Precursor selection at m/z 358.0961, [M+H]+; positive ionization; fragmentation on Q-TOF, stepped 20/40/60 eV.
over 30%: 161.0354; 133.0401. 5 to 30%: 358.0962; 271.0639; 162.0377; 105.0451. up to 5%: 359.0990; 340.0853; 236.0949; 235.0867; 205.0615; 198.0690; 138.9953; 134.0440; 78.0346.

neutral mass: 357.0880
precursor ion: C18H17ClN3O3+
fragments: 340.0853 C18H15ClN3O2+; 161.0354 C8H5N2O2+; 133.0401 C7H5N2O+; 105.0451 C6H5N2+
neutral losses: H2O (water) to 340.0853
formula: C18H16ClN3O3
rdbe: 12
groups: amide; benzene ring; morpholine; imidazole; aryl chloride
smiles: O=C(c1ccc2[nH]c(=O)[nH]c2c1)N1CCOC(c2ccc(Cl)cc2)C1
